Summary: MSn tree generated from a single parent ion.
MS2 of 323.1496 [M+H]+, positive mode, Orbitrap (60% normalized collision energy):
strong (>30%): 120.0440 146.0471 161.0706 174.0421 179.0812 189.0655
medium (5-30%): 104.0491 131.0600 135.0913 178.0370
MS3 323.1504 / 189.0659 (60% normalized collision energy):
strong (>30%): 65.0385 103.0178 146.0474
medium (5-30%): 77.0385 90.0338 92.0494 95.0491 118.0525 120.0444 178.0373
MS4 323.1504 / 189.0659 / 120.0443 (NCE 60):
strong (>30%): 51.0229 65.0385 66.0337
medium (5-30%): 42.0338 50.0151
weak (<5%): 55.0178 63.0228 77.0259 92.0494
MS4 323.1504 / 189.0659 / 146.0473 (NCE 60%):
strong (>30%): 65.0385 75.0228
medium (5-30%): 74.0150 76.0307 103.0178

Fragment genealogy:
C18H19N4O2+, minus C8H10N2 gives C10H9N2O2+, minus C2H3O gives C8H6N2O+
{"formula": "C18H18N4O2", "smiles": "C(=O)(c1ccc2c(OC)n(C)nc2c1)N1CCCc2cnccc21"}
